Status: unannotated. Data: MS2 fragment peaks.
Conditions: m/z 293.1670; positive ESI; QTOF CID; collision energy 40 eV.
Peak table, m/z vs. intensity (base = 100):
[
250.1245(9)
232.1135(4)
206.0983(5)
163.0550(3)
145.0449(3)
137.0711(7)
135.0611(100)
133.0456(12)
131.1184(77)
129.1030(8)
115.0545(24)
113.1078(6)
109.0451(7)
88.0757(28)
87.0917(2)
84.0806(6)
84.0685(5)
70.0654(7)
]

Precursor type [M+H]+; M(neutral) = 293.1670 - 1.0073 = 292.1597 Da.
Searched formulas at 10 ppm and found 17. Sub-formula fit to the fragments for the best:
C16H21FN2O2 +3.5 ppm, 99%
C16H24N2OS -4.1 ppm, 54%
C19H20N2O +7.4 ppm, 60%
m/z 135.0611: C9H8F+ (C16H21FN2O2); unassigned (C19H20N2O).
The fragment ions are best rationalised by C16H21FN2O2 (delta +3.5 ppm, RDBE 7).
Interpreting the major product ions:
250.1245 C14H17FNO2+, loss of C2H5N
137.0711 C7H9N2O+, loss of C9H13FO
135.0611 C9H8F+, loss of C7H14N2O2
133.0456 C9H6F+, loss of C7H16N2O2
131.1184 C6H15N2O+, loss of C10H7FO
129.1030 C6H13N2O+, loss of C10H9FO
115.0545 C9H7+, loss of C7H15FN2O2
109.0451 C7H6F+, loss of C9H16N2O2; fluorobenzyl
88.0757 C4H10NO+, loss of C12H12FNO
Observed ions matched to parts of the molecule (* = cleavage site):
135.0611 *CC=Cc1cccc(F)c1
133.0456 *CC=Cc1cccc(F)c1
131.1184 *N1CCN(CCO)CC1
129.1030 *N1CCN(CCO)CC1
Note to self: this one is O=C(CC=Cc1cccc(F)c1)N1CCN(CCO)CC1, C16H21FN2O2.
